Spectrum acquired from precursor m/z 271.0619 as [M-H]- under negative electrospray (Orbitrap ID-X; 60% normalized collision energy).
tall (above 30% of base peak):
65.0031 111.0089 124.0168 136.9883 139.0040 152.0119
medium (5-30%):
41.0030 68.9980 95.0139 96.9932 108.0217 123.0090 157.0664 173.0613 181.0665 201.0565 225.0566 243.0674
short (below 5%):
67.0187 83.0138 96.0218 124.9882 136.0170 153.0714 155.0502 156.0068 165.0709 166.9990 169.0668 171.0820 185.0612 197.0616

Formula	C15H12O5
Fragments	139.0040 C6H3O4-, 124.0168 C6H4O3-, 111.0089 C5H3O3-
Class	Flavonoids
Np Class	Shikimates and Phenylpropanoids > Flavonoids > Flavanones
Smiles	O=C1CC(c2ccccc2)Oc2cc(O)c(O)c(O)c21
Name	(2S)-dihydrobaicalein
Main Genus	Scutellaria
